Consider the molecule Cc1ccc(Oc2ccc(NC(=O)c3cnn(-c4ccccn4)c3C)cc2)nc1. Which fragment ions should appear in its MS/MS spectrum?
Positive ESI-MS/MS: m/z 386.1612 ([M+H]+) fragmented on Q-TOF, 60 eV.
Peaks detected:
186.067 1.00 (C10H8N3O+); 78.035 0.58 (C5H4N+); 145.041 0.40; 131.062 0.13; 158.073 0.05 (C9H8N3+); 117.058 0.04; 105.045 0.03
